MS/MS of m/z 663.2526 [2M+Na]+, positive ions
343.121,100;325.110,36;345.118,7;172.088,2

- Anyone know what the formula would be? C15H20N4O2S
- Which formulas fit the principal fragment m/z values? 325.110 C15H18N4NaOS+
- Any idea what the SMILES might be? CN(CC(=O)Nc1cc(C(C)(C)C)n[nH]1)C(=O)c1cccs1
- Instrument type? Bruker timsTOF Pro 2
- Energy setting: 60 eV
- Collision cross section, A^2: 251.9
